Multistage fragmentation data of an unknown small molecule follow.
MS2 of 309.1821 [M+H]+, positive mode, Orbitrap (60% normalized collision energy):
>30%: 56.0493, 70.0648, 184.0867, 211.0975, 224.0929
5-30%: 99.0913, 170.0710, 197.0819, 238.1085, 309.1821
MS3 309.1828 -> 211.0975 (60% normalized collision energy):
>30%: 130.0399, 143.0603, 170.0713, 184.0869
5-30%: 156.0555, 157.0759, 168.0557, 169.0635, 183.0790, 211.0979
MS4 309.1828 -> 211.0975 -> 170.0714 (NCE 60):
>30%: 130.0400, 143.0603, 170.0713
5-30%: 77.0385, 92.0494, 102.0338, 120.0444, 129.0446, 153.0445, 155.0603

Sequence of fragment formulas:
C17H21N6+ -(C5H10N2)-> C12H11N4+ -(C2H3N)-> C10H8N3+
{"formula": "C17H20N6", "smiles": "CN1CCN(c2cc3c(nn2)N2CCN3c3ccccc32)CC1"}
